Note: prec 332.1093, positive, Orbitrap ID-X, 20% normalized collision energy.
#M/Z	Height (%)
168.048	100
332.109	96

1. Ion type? [M+H]+
2. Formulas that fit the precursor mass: C9H17F3N5O3P (-0.3 ppm), C13H21N3O3S2 (-1.2 ppm), C13H13N7O4 (-2.7 ppm), C13H15F6NO2 (+4.0 ppm); 33 CHNOPSFCl formulas within 5 ppm
3. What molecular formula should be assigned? C13H21N3O3S2
4. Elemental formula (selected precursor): C13H22N3O3S2+
5. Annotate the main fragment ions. 168.048 C8H10NOS+
6. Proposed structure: Cc1csc(C(=O)NCCN2CCN(S(C)(=O)=O)CC2)c1
